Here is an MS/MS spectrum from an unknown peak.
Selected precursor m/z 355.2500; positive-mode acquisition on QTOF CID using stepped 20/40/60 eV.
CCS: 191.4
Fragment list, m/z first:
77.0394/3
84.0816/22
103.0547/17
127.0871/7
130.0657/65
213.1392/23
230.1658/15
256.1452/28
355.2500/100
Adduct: [M+H]+
Neutral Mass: 354.2420
Precursor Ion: C21H31N4O+
Fragments: 256.1452 C15H18N3O+; 213.1392 C14H17N2+; 130.0657 C9H8N+; 103.0547 C8H7+; 84.0816 C5H10N+
Diagnostic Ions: 84.0816 = tetrahydropyridinium (piperidine type), 77.0394 = phenyl
Formula: C21H30N4O
Rdbe: 9
Groups: tertiary amine, nitrile, urea, benzene ring, piperidine
Smiles: CC(c1cccc(C#N)c1)N1CCC(NC(=O)NC2CCCCC2)CC1
